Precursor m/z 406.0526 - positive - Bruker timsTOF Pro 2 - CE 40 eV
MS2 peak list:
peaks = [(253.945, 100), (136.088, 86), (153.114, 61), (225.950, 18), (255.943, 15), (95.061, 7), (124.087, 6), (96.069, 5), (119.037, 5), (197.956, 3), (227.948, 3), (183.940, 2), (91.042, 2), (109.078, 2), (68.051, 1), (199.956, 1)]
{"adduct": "[M+H]+", "formula": "C16H16BrN5O3", "groups": "amide; lactam; benzene ring; aryl bromide", "smiles": "Cn1nc(C2CC2)nc1CNC(=O)c1cc(Br)cc2c1NC(=O)CO2"}
